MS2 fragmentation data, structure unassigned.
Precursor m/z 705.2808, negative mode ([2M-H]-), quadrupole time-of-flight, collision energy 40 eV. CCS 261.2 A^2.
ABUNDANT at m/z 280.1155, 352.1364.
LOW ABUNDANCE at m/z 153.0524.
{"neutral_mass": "353.1439", "fragments": "352.1364 C18H20F2NO4-; 280.1155 C15H16F2NO2-", "formula": "C18H21F2NO4", "rdbe": "8", "groups": "carboxylic acid; amide; benzene ring; aryl fluoride", "smiles": "O=C(O)CCN(C(=O)C1CC1c1ccc(F)c(F)c1)C1CCOCC1"}
